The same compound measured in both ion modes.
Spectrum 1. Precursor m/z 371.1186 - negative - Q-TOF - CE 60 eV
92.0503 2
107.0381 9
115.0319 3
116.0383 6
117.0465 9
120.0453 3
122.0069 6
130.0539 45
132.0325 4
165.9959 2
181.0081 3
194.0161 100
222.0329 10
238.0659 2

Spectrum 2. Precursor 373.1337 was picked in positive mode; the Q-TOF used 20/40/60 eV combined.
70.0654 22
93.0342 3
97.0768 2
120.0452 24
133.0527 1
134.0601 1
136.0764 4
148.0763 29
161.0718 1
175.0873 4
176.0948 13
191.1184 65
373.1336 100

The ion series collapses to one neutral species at 372.1259 from 371.1186 as [M-H]-, 372.1264 from 373.1337 as [M+H]+.
1. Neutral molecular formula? C18H20N4O3S
2. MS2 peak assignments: from the [M+H]+ precursor, 191.1184 C11H15N2O+; 176.0948 C10H12N2O+; 148.0763 C9H10NO+; 120.0452 C7H6NO+; 70.0654 C4H8N+
3. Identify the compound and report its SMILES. O=S1(=O)NC(CN2CCN(c3ccc(O)cc3)CC2)=Nc2ccccc21
